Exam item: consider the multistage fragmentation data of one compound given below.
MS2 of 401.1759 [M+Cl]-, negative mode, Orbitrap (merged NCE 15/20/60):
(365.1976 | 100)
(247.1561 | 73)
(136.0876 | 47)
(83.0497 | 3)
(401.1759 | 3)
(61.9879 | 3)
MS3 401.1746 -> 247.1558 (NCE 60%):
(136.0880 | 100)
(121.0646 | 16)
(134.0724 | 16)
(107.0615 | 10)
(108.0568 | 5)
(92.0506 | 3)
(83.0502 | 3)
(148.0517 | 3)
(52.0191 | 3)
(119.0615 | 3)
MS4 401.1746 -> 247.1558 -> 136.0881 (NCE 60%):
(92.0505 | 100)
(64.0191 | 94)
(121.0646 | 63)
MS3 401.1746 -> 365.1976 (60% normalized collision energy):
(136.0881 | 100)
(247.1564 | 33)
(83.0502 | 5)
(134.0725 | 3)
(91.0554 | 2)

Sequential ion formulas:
C21H26ClN4O2- -(C8H7ClO)-> C13H19N4O- -(C6H9NO)-> C7H10N3-
C21H26ClN4O2- -(ClH)-> C21H25N4O2-
1. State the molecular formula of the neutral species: C21H26N4O2
2. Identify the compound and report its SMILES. Cn1nc2c(c1NC(=O)C1CCCN(C(=O)Cc3ccccc3)C1)CCC2
